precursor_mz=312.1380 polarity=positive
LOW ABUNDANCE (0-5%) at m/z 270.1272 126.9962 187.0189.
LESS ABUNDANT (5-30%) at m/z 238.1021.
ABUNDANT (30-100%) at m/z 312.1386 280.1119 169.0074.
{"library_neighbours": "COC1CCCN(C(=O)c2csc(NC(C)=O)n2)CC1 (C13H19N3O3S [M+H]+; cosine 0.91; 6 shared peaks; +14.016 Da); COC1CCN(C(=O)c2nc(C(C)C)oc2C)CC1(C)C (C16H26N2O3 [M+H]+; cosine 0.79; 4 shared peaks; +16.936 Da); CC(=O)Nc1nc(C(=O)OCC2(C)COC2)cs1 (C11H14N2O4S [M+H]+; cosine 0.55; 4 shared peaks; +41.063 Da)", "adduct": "[M+H]+", "candidate_formulas": "C14H21N3O3S (+1.2 ppm), C9H22ClN7OS (+3.9 ppm), C10H20F2N5O2P (-5.0 ppm), C14H18FN3O4 (+8.3 ppm); 35 CHNOPSFCl formulas within 10 ppm", "formula": "C14H21N3O3S", "fragments": "280.1119 C13H18N3O2S+, 270.1272 C12H20N3O2S+, 238.1021 C11H16N3OS+, 169.0074 C6H5N2O2S+, 126.9962 C4H3N2OS+", "smiles": "C1CCN(C(=O)c2csc(NC(C)=O)n2)CC(COC)C1", "name": "N-{4-[3-(methoxymethyl)azepane-1-carbonyl]-1,3-thiazol-2-yl}acetamide", "instrument": "Bruker timsTOF Pro 2", "collision_energy": "20 eV", "ccs": "169.5"}
